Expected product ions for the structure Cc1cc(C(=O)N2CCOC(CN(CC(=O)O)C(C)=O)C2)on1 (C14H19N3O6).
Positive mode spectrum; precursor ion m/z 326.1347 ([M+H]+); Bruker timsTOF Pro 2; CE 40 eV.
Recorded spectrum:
strong (>30%): 110.0239 [C5H4NO2+] 112.0761 [C6H10NO+] 114.0553 [C5H8NO2+] 153.0667 [C7H9N2O2+] 154.0506 [C7H8NO3+] 238.1189 [C11H16N3O3+]
medium (5-30%): 68.0498 [C4H6N+] 82.0290 [C4H4NO+] 84.0814 [C5H10N+] 88.0399 [C3H6NO2+] 195.0763 [C9H11N2O3+] 209.0926 [C10H13N2O3+]
Collision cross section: 171.1
